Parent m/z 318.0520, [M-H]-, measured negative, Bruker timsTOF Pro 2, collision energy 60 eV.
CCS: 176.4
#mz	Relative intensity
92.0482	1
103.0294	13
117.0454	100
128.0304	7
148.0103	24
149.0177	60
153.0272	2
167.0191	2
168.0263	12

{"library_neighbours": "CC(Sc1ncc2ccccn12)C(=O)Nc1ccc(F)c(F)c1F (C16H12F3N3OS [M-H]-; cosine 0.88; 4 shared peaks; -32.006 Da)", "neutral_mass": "319.0591", "candidate_formulas": "C15H11F2N3OS (+0.6 ppm), C12H10ClN7O2 (+2.6 ppm), C8H16Cl2FN5O3 (-6.7 ppm); 75 CHNOPSFCl formulas within 10 ppm", "formula": "C15H11F2N3OS", "fragments": "168.0263 C8H4F2NO-; 149.0177 C7H5N2S-; 148.0103 C7H4N2S-; 117.0454 C7H5N2-", "smiles": "O=C(CSc1ncc2ccccn12)Nc1ccc(F)c(F)c1"}
